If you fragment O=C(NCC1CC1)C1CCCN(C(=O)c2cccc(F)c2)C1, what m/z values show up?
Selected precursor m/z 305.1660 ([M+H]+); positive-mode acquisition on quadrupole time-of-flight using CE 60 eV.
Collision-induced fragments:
dominant [above 30% of base peak]: 95.0302, 123.0254
intermediate [5-30%]: 74.0164, 75.0242
CCS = 173.7
